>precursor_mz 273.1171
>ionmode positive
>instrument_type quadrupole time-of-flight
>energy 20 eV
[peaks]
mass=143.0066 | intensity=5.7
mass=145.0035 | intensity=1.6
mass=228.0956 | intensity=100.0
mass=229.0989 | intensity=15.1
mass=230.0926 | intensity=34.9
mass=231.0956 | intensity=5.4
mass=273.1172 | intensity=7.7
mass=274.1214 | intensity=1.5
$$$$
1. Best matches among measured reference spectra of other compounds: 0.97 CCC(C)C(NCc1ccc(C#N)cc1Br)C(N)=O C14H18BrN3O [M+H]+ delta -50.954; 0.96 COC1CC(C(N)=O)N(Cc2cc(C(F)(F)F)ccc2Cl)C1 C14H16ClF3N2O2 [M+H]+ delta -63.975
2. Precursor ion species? [M+H]+
3. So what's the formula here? C13H18ClFN2O
4. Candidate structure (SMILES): CC(C)(C)C(NCc1cc(Cl)ccc1F)C(N)=O
